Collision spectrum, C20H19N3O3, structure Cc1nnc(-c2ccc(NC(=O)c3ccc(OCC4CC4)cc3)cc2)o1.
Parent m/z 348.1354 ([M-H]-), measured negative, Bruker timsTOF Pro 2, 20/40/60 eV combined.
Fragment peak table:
TALL (30-100%): 235.051 348.135 [C20H18N3O3-]
MEDIUM (5-30%): 291.114 292.076
SHORT (0-5%): 92.026 207.056 222.067 305.116
